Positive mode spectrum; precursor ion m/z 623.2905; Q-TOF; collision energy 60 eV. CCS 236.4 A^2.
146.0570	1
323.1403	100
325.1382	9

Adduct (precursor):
[2M+Na]+
Chemical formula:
C14H24N2O3S
Give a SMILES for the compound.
CCS(=O)(=O)N1CCCC(C(=O)NC2(C3CC3)CC2)C1
What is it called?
N-{[1,1'-bi(cyclopropane)]-1-yl}-1-(ethanesulfonyl)piperidine-3-carboxamide
